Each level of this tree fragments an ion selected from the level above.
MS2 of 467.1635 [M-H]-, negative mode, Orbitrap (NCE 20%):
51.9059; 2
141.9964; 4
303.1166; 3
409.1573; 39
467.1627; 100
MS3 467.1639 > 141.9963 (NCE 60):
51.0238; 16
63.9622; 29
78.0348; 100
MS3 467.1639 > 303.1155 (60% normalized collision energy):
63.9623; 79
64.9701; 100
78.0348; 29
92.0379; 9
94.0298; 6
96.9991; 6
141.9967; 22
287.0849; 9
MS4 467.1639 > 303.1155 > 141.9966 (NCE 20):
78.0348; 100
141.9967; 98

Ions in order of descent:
C25H27N2O5S- -(C20H23NO3)-> C5H4NO2S-
What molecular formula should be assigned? C25H28N2O5S. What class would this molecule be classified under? Benzenoids > Benzene and substituted derivatives > Phenoxyacetic acid derivatives. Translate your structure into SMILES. CC(C)(C)c1ccc(CN(Cc2cccc(OCC(=O)O)c2)S(=O)(=O)c2cccnc2)cc1. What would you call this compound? Evatanepag.
